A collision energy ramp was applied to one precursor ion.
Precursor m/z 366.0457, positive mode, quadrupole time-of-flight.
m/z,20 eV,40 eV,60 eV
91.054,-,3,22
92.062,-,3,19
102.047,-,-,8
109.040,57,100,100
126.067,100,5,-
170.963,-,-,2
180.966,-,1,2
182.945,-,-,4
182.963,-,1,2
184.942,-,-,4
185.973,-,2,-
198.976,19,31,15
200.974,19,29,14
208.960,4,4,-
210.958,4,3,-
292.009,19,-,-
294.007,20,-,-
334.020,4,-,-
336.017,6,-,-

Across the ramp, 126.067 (C5H8N3O+) is the base peak at the low end and 109.040 (C5H5N2O+) at the high end.
- Adduct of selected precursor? [M+H]+
- Which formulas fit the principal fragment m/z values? 292.009 C12H11BrN3O+; 198.976 C8H8BrO+; 126.067 C5H8N3O+; 109.040 C5H5N2O+; 91.054 C7H7+
- Chemical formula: C15H16BrN3O3
- Propose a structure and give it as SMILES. N(C(=O)c1cc(C)n[nH]1)C(CC(=O)OC)c1cccc(Br)c1
